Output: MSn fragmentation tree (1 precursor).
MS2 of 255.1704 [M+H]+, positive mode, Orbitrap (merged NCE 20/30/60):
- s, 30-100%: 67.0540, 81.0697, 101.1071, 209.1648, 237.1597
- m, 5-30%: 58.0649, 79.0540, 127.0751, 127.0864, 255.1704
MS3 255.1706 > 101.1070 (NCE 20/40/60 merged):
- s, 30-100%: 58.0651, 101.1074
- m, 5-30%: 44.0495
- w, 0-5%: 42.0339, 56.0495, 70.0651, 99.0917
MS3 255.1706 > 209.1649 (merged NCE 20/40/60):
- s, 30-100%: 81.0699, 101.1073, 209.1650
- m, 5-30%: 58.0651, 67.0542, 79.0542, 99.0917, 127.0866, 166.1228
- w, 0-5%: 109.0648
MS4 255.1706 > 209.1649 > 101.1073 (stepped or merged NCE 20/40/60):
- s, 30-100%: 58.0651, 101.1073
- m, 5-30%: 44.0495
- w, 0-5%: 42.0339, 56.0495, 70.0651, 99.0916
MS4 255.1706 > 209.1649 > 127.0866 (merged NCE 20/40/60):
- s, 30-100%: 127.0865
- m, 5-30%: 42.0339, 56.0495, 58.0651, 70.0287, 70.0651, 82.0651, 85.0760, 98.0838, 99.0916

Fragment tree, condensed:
C13H23N2O3+ -(C8H10O3)-> C5H13N2+
C13H23N2O3+ -(CH2O2)-> C12H21N2O+ -(C7H8O)-> C5H13N2+
C13H23N2O3+ -(CH2O2)-> C12H21N2O+ -(C6H10)-> C6H11N2O+
1. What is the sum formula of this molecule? C13H22N2O3
2. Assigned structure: CN1CCN(C(=O)CC2(C(=O)O)CCCC2)CC1
